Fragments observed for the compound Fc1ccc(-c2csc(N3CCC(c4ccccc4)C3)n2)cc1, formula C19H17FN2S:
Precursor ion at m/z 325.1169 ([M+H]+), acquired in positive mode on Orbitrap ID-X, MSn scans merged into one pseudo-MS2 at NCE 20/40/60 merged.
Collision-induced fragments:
> 30 %: [207.0388 [C10H8FN2S+],325.1168 [C19H18FN2S+]]
5–30 %: [91.0542 [C7H7+],109.0447 [C7H6F+],131.0855 [C10H11+],153.0168,180.0278 [C9H7FNS+]]
≤ 5 %: [121.0448,129.0699 [C10H9+],165.0170]
